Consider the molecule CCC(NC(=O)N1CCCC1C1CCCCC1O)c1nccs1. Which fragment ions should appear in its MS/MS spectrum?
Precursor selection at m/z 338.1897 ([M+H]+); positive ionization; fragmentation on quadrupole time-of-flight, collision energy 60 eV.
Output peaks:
Intense (30-100%): [98.007 [C4H4NS+] 126.038 [C6H8NS+]]
Moderate (5-30%): [70.066 [C4H8N+] 84.082 [C5H10N+] 114.056 152.144 [C10H18N+]]
Faint (0-5%): [79.055 [C6H7+] 81.071 [C6H9+] 86.007 [C3H4NS+] 91.055 [C7H7+] 93.071 [C7H9+] 107.086 [C8H11+] 170.155 [C10H20NO+]]
